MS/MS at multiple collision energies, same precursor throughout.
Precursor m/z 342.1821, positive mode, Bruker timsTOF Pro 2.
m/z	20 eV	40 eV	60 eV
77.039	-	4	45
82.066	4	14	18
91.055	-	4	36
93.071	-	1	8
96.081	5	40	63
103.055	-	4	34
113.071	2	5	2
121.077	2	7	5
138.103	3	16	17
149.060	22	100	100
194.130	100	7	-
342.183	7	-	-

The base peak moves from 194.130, C10H16N3O+, at the lowest energy to 149.060, C9H9O2+, at the highest.
Which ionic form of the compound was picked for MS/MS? [M+H]+
Elemental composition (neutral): C19H23N3O3
Assigned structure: CCc1nnc(C23CCC2CCN3C(=O)c2cccc(CC)c2O)o1
Record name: rac-2-ethyl-6-[(1R,5R)-1-(5-ethyl-1,3,4-oxadiazol-2-yl)-2-azabicyclo[3.2.0]heptane-2-carbonyl]phenol
